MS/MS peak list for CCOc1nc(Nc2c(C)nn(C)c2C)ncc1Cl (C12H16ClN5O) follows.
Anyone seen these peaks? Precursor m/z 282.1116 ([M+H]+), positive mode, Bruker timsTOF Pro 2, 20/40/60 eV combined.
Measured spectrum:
peak 282.1120 512
peak 254.0806 999
peak 237.0542 114
peak 223.0382 45
peak 196.0276 81
peak 182.0121 39
peak 151.0983 50
peak 149.0829 35
peak 134.0716 135
peak 128.9854 35
peak 120.0561 30
peak 109.0764 386
